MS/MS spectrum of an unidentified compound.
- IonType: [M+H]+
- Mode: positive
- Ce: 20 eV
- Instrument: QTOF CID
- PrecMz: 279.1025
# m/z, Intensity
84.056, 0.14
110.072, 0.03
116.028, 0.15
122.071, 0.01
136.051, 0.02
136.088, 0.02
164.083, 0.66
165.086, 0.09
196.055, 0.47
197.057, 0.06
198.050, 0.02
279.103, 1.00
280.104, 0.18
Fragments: 196.055 C8H10N3OS+; 164.083 C8H10N3O+; 116.028 C3H6N3S+; 110.072 C5H8N3+; 84.056 C3H6N3+
Formula: C11H14N6OS
Rdbe: 8
Groups: lactam, thioether, pyrazole
Smiles: Cn1cc(N2CCC(Sc3ncnn3C)C2=O)cn1
Name: 3-[(1-methyl-1H-1,2,4-triazol-5-yl)sulfanyl]-1-(1-methyl-1H-pyrazol-4-yl)pyrrolidin-2-one
